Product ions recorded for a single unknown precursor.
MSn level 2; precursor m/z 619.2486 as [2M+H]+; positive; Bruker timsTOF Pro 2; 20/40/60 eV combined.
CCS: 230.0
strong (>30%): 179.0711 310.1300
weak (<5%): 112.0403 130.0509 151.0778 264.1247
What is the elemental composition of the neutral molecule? C15H19NO6. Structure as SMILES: COc1cc(C)c(C(=O)N2CCOC(C(=O)O)C2)cc1OC.
